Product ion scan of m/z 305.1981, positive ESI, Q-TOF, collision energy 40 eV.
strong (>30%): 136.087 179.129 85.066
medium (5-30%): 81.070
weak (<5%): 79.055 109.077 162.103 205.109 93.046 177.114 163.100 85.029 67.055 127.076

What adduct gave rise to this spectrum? [M+H]+. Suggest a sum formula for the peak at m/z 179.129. C9H15N4+. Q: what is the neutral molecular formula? C16H24N4O2. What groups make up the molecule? amide, aniline nitrogen, piperazine. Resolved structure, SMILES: C1CCCC(CC(=O)N2CCN(c3nccnc3C)CC2)O1.
